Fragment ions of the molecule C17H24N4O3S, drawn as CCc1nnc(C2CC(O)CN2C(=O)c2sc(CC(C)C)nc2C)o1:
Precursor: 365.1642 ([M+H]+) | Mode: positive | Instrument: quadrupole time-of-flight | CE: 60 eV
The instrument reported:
m/z 70.9954 : 21 / 84.0811 : 5 / 101.0425 : 5 / 112.0220 : 24 "C5H6NS+" / 113.0294 : 9 "C5H7NS+" / 139.0095 : 5 / 140.0170 : 30 "C6H6NOS+" / 154.0695 : 100 "C8H12NS+" / 156.0852 : 5 "C8H14NS+" / 182.0151 : 15 / 182.0642 : 26 "C9H12NOS+" / 183.0225 : 7 "C7H7N2O2S+"
Ion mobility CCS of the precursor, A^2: 187.6
